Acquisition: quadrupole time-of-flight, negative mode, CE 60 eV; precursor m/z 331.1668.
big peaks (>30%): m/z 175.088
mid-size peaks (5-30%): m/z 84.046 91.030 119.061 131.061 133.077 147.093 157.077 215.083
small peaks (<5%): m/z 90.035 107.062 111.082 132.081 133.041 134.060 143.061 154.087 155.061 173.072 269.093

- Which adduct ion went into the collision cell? [M-H]-
- What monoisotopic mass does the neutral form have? 332.1736
- Composition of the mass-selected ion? C18H23N2O4-
- Assign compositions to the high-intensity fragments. 175.088 C10H11N2O-, 157.077 C10H9N2-, 147.093 C9H11N2-
- Which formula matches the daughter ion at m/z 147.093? C9H11N2-
- Which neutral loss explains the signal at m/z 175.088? C8H12O3
- Empirical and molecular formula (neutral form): C18H24N2O4
- Rings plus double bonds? 8
- Which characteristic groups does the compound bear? carboxylic acid; amide; lactam; benzene ring
- Structure, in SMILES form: CCC(CC)(CC(=O)Nc1cccc(N2CCCC2=O)c1)C(=O)O
